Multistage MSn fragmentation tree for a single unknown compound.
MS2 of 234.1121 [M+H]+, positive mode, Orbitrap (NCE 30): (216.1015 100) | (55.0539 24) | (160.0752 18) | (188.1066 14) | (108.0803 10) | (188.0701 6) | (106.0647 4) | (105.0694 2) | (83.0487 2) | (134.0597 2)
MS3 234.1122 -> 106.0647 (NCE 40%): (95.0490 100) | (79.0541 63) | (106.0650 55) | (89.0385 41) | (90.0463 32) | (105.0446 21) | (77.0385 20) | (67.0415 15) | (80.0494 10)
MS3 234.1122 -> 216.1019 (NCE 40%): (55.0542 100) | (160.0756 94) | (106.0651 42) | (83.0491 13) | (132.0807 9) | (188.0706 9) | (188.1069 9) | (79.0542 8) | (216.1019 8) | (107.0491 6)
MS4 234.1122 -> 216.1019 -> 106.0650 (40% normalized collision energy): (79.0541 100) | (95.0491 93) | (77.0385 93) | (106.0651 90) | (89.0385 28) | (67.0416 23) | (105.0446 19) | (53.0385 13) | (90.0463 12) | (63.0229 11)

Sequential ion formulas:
C13H16NO3+ -(C6H8O3)-> C7H8N+
C13H16NO3+ -(H2O)-> C13H14NO2+ -(C6H6O2)-> C7H8N+
Question: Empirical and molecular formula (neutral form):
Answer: C13H15NO3
Question: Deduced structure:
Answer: Cc1ccc(NC(=O)C2CCC2)cc1C(=O)O
